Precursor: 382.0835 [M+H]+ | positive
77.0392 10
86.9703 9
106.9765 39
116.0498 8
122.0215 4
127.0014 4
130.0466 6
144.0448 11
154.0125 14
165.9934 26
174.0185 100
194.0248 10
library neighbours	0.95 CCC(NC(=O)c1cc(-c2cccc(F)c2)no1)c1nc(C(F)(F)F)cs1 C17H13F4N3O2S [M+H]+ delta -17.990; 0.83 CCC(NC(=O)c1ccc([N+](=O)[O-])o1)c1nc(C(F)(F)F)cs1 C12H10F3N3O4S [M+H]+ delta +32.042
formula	C17H14F3N3O2S
fragments	194.0248 C7H7F3NS+; 174.0185 C7H6F2NS+; 165.9934 C5H3F3NS+; 154.0125 C7H5FNS+; 144.0448 C9H6NO+
rdbe	11
smiles	CCC(NC(=O)c1cc(-c2ccccc2)no1)c1nc(C(F)(F)F)cs1
instrument	Bruker timsTOF Pro 2
collision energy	60 eV
ccs	189.1
